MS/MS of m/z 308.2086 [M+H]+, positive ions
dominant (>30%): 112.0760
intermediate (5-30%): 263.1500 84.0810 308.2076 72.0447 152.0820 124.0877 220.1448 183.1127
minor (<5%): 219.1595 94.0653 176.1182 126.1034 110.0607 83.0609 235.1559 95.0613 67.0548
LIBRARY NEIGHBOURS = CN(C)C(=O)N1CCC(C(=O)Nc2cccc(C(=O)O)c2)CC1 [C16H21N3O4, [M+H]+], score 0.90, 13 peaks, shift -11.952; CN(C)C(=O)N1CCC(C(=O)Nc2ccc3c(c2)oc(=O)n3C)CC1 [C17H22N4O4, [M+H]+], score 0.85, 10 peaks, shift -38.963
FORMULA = C15H25N5O2
RDBE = 6
SMILES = C1CC(C(=O)Nc2cn(C)nc2CC)CCN1C(=O)N(C)C
INSTRUMENT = Bruker timsTOF Pro 2
COLLISION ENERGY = stepped 20/40/60 eV
CCS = 178.2
